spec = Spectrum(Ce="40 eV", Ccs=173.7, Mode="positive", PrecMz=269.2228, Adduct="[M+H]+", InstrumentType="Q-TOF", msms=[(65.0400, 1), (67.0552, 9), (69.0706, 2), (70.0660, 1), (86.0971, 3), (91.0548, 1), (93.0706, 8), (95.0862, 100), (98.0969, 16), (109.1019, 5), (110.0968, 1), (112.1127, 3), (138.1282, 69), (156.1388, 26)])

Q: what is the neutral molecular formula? C15H28N2O2
Report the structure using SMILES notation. CC(NCC1CCCCC1O)C(=O)NC1CCCC1
